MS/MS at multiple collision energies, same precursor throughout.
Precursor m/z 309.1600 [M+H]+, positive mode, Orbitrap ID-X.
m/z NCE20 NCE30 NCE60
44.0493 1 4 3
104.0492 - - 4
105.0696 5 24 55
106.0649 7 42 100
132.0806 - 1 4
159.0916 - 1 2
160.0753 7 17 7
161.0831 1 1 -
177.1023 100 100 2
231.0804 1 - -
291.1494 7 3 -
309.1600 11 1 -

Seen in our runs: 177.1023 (C10H13N2O+) tops the low-energy scan, 106.0649 (C7H8N+) tops the high-energy scan.
FORMULA	C19H20N2O2
NAME	2-(2-methylphenyl)-N-(2-oxo-1-phenylpyrrolidin-3-yl)acetamide
SMILES	O=C1C(NC(=O)Cc2ccccc2C)CCN1c1ccccc1
